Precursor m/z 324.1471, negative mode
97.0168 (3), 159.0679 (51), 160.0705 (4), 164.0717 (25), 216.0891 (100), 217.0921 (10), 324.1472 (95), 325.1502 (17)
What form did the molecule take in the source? [M-H]-. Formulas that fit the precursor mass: C17H19N5O2 (+1.5 ppm), C14H23N5O2S (-8.8 ppm), C10H24N5O5P (+8.8 ppm), C14H29ClNO3P (-9.2 ppm), C12H17F2N9 (-9.6 ppm); 31 CHNOPSFCl formulas within 10 ppm. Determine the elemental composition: C17H19N5O2. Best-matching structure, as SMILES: c1(-n2cncn2)ccc(NC(=O)CNC(=O)CC2C=CCC2)cc1. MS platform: Bruker timsTOF Pro 2. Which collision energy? 20 eV. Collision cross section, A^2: 188.3.
